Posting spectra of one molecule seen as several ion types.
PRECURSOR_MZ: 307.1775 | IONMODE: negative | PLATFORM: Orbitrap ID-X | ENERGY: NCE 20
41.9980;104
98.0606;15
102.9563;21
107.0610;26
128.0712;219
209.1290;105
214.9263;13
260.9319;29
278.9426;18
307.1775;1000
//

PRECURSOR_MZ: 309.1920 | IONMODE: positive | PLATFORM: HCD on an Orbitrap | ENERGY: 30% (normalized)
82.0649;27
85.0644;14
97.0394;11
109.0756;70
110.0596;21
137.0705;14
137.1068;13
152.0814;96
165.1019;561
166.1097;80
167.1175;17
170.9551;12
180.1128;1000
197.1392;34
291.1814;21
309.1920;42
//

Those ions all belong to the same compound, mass 308.1848 from 307.1775 as [M-H]-; 308.1847 from 309.1920 as [M+H]+.
1. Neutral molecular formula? C15H24N4O3
2. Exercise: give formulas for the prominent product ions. from the [M+H]+ precursor, 180.1128 C9H14N3O+; 166.1097 C9H14N2O+; 165.1019 C9H13N2O+; 152.0814 C7H10N3O+; 109.0756 C6H9N2+
3. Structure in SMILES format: CCNC(=O)N1CCCCC1c1nnc(C2CCOCC2)o1
